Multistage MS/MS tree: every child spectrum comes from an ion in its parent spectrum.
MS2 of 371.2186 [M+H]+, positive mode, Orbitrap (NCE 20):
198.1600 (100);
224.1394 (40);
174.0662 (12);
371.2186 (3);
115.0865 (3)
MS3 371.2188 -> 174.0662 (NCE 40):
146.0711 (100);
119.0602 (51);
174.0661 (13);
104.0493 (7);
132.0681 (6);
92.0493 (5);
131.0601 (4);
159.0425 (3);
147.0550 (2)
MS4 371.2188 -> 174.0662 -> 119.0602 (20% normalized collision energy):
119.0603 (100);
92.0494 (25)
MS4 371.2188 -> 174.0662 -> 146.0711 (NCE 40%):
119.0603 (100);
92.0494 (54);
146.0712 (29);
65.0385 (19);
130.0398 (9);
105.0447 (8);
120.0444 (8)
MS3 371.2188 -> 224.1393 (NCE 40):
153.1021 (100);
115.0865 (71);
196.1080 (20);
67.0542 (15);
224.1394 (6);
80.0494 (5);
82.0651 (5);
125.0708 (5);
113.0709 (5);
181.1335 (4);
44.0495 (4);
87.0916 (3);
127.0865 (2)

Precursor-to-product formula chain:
C19H27N6O2+ -(C10H19N3O)-> C9H8N3O+ -(C2HNO)-> C7H7N2+
C19H27N6O2+ -(C10H19N3O)-> C9H8N3O+ -(CO)-> C8H8N3+
C19H27N6O2+ -(C8H9N3)-> C11H18N3O2+
Formula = C19H26N6O2
Smiles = CCN1CCN(C2CCN(C(=O)Nc3ccc(C)c4cn[nH]c34)CC2)C1=O
